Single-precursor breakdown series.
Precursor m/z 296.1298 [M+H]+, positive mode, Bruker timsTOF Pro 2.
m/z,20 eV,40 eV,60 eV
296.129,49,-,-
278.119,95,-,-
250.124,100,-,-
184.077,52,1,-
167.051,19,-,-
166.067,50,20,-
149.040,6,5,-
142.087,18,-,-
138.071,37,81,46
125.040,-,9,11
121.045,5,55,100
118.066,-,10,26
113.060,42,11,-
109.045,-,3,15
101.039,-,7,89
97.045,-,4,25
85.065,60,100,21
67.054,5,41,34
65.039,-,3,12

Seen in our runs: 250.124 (C14H17FNO2+) tops the low-energy scan, 121.045 (C8H6F+) tops the high-energy scan.
Question: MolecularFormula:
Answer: C15H18FNO4
Question: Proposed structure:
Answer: O=C(NCC(C(=O)O)c1ccc(F)cc1)C1CCOCC1
Question: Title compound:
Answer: 2-(4-fluorophenyl)-3-[(oxan-4-yl)formamido]propanoic acid
